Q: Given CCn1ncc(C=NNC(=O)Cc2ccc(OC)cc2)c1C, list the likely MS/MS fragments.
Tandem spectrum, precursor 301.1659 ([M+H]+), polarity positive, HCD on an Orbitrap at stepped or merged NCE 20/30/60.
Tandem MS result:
LARGE (above 30% of base peak): 108.0554 [C5H6N3+],121.0646 [C8H9O+],136.0869 [C7H10N3+],153.1134 [C7H13N4+],301.1663 [C16H21N4O2+] | MEDIUM (5-30%): 54.0336,81.0444 [C4H5N2+],83.0601 [C4H7N2+],111.0915 [C6H11N2+],119.0602 [C7H7N2+],164.0706 [C9H10NO2+],166.0863 [C9H12NO2+] | SMALL (below 5%): 79.0414 [C5H5N+],80.0492 [C5H6N+],109.0646 [C7H9O+],138.1025 [C7H12N3+]
